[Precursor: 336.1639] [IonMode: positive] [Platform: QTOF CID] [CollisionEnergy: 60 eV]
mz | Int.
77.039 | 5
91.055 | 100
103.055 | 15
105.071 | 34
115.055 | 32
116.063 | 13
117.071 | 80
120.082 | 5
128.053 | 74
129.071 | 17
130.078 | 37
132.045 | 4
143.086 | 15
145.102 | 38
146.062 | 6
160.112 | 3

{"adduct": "[M+H]+", "candidate_formulas": "C18H25NO3S (+3.3 ppm), C13H26ClN5OS (+5.9 ppm), C12H25ClF3N3O2 (-6.3 ppm); 34 CHNOPSFCl formulas within 10 ppm", "formula": "C18H25NO3S", "smiles": "CC1CC(c2ccccc2)CN1C(=O)CC1(CS(C)(=O)=O)CC1"}
